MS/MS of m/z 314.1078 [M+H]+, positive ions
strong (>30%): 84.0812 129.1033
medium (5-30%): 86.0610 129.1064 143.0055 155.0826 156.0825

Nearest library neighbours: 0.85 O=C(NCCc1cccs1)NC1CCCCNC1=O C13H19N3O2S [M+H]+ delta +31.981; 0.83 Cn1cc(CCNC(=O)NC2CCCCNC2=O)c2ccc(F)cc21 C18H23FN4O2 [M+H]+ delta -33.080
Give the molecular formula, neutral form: C14H17ClFN3O2
Annotated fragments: 155.0826 C7H11N2O2+, 143.0055 C7H5ClF+, 129.1033 C6H13N2O+, 86.0610 C4H8NO+, 84.0812 C5H10N+
Elucidated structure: c1(F)ccc(CNC(=O)NC2CCCCNC2=O)cc1Cl
Instrument: Bruker timsTOF Pro 2
CE: 40 eV
Collision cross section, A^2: 169.6
